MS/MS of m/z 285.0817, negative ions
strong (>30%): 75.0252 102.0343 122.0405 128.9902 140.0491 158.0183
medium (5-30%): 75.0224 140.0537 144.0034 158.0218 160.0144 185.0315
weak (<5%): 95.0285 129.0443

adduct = [M-H]-
formula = C13H16ClFN2O2
fragments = 158.0183 C7H6ClFN-; 128.9902 C6H3ClF-; 122.0405 C7H5FN-; 102.0343 C7H4N-; 75.0224 C6H3-
smiles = CC(O)C(=O)NC1CCN(c2ccc(Cl)c(F)c2)C1
name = N-[1-(4-chloro-3-fluorophenyl)pyrrolidin-3-yl]-2-hydroxypropanamide
instrument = Bruker timsTOF Pro 2
collision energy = 60 eV
ccs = 166.9
